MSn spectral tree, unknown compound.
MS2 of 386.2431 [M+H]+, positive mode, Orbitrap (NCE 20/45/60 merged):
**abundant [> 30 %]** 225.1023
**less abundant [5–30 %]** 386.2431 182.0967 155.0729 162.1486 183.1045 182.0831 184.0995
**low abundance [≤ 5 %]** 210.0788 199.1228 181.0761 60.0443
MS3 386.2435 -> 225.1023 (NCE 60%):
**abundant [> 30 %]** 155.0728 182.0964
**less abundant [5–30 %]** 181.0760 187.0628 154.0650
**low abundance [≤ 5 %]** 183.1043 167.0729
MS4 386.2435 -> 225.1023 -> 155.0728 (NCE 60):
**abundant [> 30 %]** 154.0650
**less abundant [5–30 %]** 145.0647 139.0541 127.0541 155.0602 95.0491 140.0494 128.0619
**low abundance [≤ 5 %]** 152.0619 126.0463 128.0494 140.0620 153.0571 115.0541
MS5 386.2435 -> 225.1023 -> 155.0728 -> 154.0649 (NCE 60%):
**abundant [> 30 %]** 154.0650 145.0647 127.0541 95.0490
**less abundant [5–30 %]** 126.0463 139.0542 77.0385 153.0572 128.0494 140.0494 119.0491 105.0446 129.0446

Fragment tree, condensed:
C22H32N3O3+ -(C8H19NO2)-> C14H13N2O+ -(C3H4NO)-> C11H9N+ -(H)-> C11H8N+
FORMULA: C22H31N3O3
SMILES: N(C(=O)NC(C)c1ccc(-c2ccncc2)cc1)C(CO)CC(O)C(C)(C)C
